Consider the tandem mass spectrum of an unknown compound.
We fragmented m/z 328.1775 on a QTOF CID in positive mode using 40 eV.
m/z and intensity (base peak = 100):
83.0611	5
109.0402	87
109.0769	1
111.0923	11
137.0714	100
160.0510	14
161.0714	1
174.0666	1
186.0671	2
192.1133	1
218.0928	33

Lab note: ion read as [M+H]+, so M = 328.1775 - 1.0073 = 327.1702 Da.
Of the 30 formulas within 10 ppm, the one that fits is C17H21N5O2 (+2.1 ppm, RDBE 10).
Sub-formulas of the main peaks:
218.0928 C11H12N3O2+, loss of C6H10N2
160.0510 C8H6N3O+, loss of C9H16N2O
137.0714 C7H9N2O+, loss of C10H13N3O
111.0923 C6H11N2+, loss of C11H11N3O2
109.0402 C5H5N2O+, loss of C12H17N3O
83.0611 C4H7N2+, loss of C13H15N3O2
Our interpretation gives 1-ethyl-N-[1-(2-methoxyethyl)-1H-1,3-benzodiazol-2-yl]-3-methyl-1H-pyrazole-5-carboxamide (C17H21N5O2): CCn1nc(C)cc1C(=O)Nc1nc2ccccc2n1CCOC
